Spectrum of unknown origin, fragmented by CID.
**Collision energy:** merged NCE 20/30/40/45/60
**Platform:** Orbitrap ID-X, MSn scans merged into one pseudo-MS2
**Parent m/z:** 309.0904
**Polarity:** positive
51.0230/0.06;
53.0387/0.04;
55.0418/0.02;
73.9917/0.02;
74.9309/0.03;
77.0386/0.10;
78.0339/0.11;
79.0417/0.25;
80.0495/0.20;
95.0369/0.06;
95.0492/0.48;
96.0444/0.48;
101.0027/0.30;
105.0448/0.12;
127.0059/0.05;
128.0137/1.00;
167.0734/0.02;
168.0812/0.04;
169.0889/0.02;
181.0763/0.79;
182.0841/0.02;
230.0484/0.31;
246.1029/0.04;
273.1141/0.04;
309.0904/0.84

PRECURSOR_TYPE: [M+H]+. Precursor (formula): C17H14ClN4+. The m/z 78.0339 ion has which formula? C5H4N+. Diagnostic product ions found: 77.0386 = phenyl. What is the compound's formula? C17H13ClN4. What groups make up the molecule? benzene ring, pyridine, aryl chloride. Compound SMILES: Clc1ccc(NN=C(c2ccccc2)c2ccccn2)nc1. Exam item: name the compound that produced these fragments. JIB 04.
